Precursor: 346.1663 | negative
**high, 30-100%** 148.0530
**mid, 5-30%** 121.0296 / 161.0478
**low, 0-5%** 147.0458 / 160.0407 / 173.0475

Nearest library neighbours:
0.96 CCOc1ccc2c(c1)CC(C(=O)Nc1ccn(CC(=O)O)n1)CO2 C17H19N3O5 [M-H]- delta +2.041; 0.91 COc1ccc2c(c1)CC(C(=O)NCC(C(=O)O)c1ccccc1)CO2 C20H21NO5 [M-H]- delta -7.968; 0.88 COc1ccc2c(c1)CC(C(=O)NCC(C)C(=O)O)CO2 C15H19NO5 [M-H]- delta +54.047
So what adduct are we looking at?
[M-H]-
What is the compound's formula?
C19H25NO5
Enter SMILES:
COc1ccc2c(c1)CC(C(=O)NCC1(C(=O)O)CCCCC1)CO2
Instrument:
Bruker timsTOF Pro 2
Which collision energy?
60 eV
CCS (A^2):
195.7
